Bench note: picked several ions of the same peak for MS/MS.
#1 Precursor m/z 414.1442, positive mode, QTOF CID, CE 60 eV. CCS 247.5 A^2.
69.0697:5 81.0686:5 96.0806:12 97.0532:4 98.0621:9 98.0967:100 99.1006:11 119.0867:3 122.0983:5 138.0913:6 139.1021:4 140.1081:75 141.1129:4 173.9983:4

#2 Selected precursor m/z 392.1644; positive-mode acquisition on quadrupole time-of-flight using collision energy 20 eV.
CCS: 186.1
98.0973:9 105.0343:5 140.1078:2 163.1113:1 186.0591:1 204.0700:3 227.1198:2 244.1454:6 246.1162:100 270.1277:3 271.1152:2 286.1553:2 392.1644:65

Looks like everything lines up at 391.1550 from 414.1442 as [M+Na]+, 391.1571 from 392.1644 as [M+H]+ neutral.
Formula: C19H25N3O4S
Fragments: from the [M+Na]+ precursor, 140.1081 C8H14NO+, 138.0913 C8H12NO+, 98.0967 C6H12N+, 96.0806 C6H10N+, 69.0697 C5H9+
Smiles: CC(C)S(=O)(=O)CC(=O)N1CCCCCC1c1noc(-c2ccccc2)n1
Name: 1-[2-(5-phenyl-1,2,4-oxadiazol-3-yl)azepan-1-yl]-2-(propane-2-sulfonyl)ethan-1-one
